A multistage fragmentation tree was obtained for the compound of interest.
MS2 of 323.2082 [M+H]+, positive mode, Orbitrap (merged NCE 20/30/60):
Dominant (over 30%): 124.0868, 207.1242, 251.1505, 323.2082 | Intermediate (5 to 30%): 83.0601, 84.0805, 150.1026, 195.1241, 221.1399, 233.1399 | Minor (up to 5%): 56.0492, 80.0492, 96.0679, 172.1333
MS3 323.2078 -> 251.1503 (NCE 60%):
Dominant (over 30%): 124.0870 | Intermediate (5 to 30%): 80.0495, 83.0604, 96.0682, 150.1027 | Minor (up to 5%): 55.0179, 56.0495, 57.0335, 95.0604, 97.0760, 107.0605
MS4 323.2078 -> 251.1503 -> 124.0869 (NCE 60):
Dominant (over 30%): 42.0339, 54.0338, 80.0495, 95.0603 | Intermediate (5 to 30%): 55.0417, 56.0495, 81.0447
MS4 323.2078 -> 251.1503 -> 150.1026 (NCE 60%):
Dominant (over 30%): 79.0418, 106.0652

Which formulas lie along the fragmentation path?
C16H27N4O3+ -(C4H8O)-> C12H19N4O2+ -(C6H9NO2)-> C6H10N3+
C16H27N4O3+ -(C4H8O)-> C12H19N4O2+ -(C4H7NO2)-> C8H12N3+
What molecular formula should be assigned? C16H26N4O3
Structure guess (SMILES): Cc1cc(N2CCC(N3CC(CO)OC(C)(C)C3)C2=O)n(C)n1
